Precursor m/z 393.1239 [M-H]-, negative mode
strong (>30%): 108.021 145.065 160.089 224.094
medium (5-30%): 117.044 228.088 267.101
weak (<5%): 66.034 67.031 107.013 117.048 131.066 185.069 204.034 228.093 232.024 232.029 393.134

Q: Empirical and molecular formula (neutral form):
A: C20H19ClN6O
Q: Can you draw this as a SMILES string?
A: N(C(=O)c1cc(C)nc2c1c(C)nn2C)c1ccnn1Cc1cccc(Cl)c1
Q: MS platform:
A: Bruker timsTOF Pro 2
Q: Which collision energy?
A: 60 eV
Q: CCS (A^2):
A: 197.9
